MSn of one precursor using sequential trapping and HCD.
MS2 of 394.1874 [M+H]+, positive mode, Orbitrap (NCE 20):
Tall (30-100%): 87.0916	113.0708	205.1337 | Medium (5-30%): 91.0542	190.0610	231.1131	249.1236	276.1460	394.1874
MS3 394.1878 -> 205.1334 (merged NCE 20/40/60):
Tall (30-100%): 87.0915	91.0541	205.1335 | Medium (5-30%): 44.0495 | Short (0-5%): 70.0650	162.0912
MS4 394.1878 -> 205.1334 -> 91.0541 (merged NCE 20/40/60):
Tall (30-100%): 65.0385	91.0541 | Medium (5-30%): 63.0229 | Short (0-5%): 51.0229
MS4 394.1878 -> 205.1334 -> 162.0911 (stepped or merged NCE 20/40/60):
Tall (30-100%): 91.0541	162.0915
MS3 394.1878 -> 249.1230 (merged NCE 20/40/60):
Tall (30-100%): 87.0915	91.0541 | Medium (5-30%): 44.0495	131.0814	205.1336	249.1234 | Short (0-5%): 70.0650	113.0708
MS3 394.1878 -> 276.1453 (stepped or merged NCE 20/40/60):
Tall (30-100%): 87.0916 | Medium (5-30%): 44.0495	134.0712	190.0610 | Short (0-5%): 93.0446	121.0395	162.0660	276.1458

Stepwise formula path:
C21H24N5O3+ -(C9H7N3O2)-> C12H17N2O+ -(C5H10N2O)-> C7H7+
C21H24N5O3+ -(C9H7N3O2)-> C12H17N2O+ -(C2H5N)-> C10H12NO+
C21H24N5O3+ -(C8H6O)-> C13H18N5O2+
formula	C21H23N5O3
smiles	Cn1cc(NC(=O)N2CCN(C(=O)Cc3ccccc3)CC2)c(-c2ccco2)n1
